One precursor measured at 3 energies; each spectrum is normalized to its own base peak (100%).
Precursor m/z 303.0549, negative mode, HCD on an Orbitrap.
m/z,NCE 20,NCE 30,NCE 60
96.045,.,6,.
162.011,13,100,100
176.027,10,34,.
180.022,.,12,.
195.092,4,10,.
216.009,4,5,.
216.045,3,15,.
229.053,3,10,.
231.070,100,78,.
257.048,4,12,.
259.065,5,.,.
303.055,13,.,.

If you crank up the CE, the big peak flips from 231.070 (C13H12ClN2-) to 162.011 (C9H5ClN-).
- Name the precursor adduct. [M-H]-
- Based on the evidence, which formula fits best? C15H13ClN2O3
- SMILES: O=C(O)CN(C(=O)c1ccnc2cc(Cl)ccc12)C1CC1
